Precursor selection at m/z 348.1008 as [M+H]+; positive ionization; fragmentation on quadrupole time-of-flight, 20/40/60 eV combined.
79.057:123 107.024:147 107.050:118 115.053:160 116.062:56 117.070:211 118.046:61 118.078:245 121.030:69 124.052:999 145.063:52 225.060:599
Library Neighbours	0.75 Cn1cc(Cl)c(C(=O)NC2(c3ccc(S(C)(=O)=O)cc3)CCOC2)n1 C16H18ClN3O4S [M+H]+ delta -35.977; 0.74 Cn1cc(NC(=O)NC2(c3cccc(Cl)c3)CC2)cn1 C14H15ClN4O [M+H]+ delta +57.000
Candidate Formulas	C12H21F3NO3PS (+1.0 ppm), C16H17N3O4S (-1.3 ppm), C10H18N7O3PS (+1.7 ppm), C17H18FN3S2 (+2.6 ppm), C13H18ClF4NO3 (+6.9 ppm); 88 CHNOPSFCl formulas within 10 ppm
Formula	C16H17N3O4S
Precursor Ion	C16H18N3O4S+
Fragments	225.060 C11H13O3S+; 124.052 C5H6N3O+; 118.078 C9H10+
Smiles	CS(=O)(=O)c1ccc(C2(NC(=O)c3cccnn3)CCOC2)cc1
Name	N-[3-(4-methanesulfonylphenyl)oxolan-3-yl]pyridazine-3-carboxamide
